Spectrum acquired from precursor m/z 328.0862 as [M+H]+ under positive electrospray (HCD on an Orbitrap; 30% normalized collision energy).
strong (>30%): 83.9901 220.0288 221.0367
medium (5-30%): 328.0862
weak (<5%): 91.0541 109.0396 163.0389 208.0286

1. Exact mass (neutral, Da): 327.0790
2. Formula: C15H13N5O2S
3. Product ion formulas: 220.0288 C8H6N5OS+
4. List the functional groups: benzene ring
5. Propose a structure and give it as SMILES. Cc1ccc(OCc2nnc3sc(-c4cc(C)on4)nn23)cc1
6. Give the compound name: 6-(5-methyl-3-isoxazolyl)-3-[(4-methylphenoxy)methyl][1,2,4]triazolo[3,4-b][1,3,4]thiadiazole
